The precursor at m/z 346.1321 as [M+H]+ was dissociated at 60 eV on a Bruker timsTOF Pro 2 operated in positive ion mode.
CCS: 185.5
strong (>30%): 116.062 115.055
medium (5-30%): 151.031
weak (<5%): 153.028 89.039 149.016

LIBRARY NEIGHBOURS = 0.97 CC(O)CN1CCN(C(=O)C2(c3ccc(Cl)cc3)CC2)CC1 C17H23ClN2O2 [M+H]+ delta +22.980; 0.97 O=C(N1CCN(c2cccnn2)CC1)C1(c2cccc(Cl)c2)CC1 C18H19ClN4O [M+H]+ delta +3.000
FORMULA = C18H20ClN3O2
FRAGMENTS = 151.031 C9H8Cl+, 116.062 C9H8+, 115.055 C9H7+
SMILES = O=C(CCCc1nc(C2CC2)no1)N1CCC1c1ccc(Cl)cc1
